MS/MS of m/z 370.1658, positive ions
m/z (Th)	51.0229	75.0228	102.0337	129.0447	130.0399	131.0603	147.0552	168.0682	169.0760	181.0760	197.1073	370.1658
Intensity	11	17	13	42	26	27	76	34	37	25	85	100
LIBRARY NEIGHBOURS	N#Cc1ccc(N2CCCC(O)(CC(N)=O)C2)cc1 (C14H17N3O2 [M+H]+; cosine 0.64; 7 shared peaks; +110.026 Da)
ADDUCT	[M+H]+
CANDIDATE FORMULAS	C22H27NS2 (+0.1 ppm), C22H19N5O (-1.2 ppm), C11H24FN7O4S (-2.5 ppm), C15H25F2NO7 (-3.8 ppm), C16H24ClN5O3 (+4.8 ppm); 29 CHNOPSFCl formulas within 5 ppm
FORMULA	C22H19N5O
GROUPS	amide; benzene ring; pyridine; piperidine
SMILES	O=C(c1cnc2ccccc2n1)N1CCC(c2ccc3cccnc3n2)CC1
INSTRUMENT	Orbitrap ID-X, MSn scans merged into one pseudo-MS2
COLLISION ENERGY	stepped or merged NCE 20/40/45/60
